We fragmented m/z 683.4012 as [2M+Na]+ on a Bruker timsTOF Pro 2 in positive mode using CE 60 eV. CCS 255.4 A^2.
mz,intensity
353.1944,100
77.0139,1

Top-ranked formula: C18H26N4O2. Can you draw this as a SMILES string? C1CCN(C)C(c2ccnn2C)C1CNC(=O)c1c(C)coc1C.
